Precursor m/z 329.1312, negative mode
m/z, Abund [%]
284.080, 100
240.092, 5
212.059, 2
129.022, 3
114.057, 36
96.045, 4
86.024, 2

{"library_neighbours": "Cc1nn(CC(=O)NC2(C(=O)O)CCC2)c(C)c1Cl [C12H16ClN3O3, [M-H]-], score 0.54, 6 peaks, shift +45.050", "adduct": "[M-H]-", "formula": "C18H19FN2O3", "precursor_ion": "C18H18FN2O3-", "smiles": "CC(Cc1ccc(O)cc1)NC(=O)CNC(=O)c1cccc(F)c1", "instrument": "Bruker timsTOF Pro 2", "collision_energy": "20/40/60 eV combined", "ccs": "179.5"}
